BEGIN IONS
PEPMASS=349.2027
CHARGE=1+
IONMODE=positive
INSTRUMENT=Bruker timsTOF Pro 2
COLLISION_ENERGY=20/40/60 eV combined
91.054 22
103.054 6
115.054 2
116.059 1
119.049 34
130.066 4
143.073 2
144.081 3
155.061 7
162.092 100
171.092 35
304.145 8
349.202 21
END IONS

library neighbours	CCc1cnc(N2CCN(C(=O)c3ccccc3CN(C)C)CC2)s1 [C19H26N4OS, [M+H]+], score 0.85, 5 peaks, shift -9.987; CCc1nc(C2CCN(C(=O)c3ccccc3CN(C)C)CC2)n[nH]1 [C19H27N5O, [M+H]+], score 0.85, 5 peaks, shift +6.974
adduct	[M+H]+
neutral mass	348.1950
formula	C21H24N4O
fragments	304.145 C19H18N3O+; 171.092 C11H11N2+; 162.092 C10H12NO+; 155.061 C10H7N2+; 130.066 C9H8N+; 119.049 C8H7O+; 103.054 C8H7+; 91.054 C7H7+
rdbe	12
smiles	CN(C)Cc1ccccc1C(=O)NCc1cccc(-c2cnn(C)c2)c1
